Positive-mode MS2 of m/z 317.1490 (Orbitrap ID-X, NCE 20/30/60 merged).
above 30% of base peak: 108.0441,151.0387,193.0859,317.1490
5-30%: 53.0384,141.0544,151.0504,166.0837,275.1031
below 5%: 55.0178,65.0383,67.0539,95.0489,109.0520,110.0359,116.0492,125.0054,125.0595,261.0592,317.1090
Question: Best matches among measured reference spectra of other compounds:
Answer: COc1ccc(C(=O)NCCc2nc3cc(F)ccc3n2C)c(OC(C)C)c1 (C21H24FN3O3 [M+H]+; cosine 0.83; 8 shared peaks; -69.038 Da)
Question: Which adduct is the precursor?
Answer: [M+H]+
Question: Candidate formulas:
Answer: C17H20N2O4 (-1.8 ppm), C8H22FN6O4P (-2.2 ppm), C18H21FN2S (+2.5 ppm); 22 CHNOPSFCl formulas within 5 ppm
Question: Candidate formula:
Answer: C17H20N2O4
Question: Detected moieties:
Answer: amide, methoxy, benzene ring, furan
Question: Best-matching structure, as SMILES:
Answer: COc1cc(C(=O)NN=Cc2ccc(C)o2)ccc1OC(C)C
